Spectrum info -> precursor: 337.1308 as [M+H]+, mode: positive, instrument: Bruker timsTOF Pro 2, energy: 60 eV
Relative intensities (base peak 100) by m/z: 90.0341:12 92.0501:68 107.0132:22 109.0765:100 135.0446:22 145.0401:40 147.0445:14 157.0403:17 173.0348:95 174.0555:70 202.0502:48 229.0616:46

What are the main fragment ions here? 229.0616 C12H9N2O3+; 173.0348 C9H5N2O2+; 157.0403 C9H5N2O+; 145.0401 C8H5N2O+; 135.0446 C8H7O2+; 109.0765 C6H9N2+; 107.0132 C6H3O2+; 92.0501 C6H6N+. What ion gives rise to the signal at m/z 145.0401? C8H5N2O+. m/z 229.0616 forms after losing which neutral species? C6H8N2. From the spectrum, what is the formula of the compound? C18H16N4O3. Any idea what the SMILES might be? Cc1cccc(NC(=O)c2c[nH]nc2-c2ccc3c(c2)OCCO3)n1.
